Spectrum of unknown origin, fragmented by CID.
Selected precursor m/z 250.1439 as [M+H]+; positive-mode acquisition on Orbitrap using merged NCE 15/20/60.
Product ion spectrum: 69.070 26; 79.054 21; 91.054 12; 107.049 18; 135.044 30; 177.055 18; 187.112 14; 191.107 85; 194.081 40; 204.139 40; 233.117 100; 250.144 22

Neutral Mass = 249.1365
Precursor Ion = C14H20NO3+
Formula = C14H19NO3
Class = Organic acids and derivatives > Carboxylic acids and derivatives > Amino acids, peptides, and analogues
Groups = carboxylic acid, phenol, primary amine, benzene ring, prenyl
Smiles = CC(C)=CCc1cc(CC(N)C(=O)O)ccc1O
Name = 3-dimethylallyl-l-tyrosine
